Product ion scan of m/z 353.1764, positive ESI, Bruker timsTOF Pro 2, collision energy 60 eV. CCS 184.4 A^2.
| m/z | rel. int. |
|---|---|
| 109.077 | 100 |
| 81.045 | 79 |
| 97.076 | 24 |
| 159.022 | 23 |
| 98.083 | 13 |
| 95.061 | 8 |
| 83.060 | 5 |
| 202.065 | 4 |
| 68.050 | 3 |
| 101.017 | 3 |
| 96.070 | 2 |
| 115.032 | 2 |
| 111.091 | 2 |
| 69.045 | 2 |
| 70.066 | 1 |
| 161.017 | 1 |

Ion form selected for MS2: [M+H]+
Formula: C15H24N6O2S
Which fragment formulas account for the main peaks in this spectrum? 159.022 C5H7N2O2S+, 109.077 C6H9N2+, 98.083 C5H10N2+, 97.076 C5H9N2+, 81.045 C4H5N2+
Structure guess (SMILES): CCn1ccnc1CN1CCN(S(=O)(=O)c2cn(C)c(C)n2)CC1
